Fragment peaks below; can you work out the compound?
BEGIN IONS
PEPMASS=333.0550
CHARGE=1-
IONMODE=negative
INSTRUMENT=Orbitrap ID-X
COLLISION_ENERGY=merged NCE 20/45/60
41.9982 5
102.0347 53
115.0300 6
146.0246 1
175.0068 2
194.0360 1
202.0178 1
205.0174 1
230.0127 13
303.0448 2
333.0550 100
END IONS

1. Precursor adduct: [M-H]-
2. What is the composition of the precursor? C18H10ClN4O-
3. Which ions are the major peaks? 230.0127 C11H5ClN3O-, 115.0300 C7H3N2-, 102.0347 C7H4N-, 41.9982 CNO-
4. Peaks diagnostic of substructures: 41.9982 = cyanate
5. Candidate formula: C18H11ClN4O
6. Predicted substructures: amide, nitrile, benzene ring, pyrimidine, aryl chloride
7. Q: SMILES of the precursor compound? N#Cc1ccc(C(=O)Nc2cnc(-c3cccc(Cl)c3)nc2)cc1
8. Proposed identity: N-[2-(3-chlorophenyl)pyrimidin-5-yl]-4-cyanobenzamide
